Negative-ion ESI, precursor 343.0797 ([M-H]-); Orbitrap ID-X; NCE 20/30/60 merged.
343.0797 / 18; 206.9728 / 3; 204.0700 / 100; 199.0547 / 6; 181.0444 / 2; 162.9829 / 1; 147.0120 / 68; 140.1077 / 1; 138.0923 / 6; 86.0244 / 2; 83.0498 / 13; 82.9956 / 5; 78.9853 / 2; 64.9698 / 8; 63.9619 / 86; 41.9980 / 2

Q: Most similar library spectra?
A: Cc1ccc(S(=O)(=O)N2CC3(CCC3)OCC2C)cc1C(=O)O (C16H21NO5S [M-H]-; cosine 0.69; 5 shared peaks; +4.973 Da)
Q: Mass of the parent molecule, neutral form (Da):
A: 344.0864
Q: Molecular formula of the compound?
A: C14H20N2O4S2
Q: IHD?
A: 6
Q: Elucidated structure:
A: O=C(NCc1cccs1)N1CCOC2(CCS(=O)(=O)CC2)C1
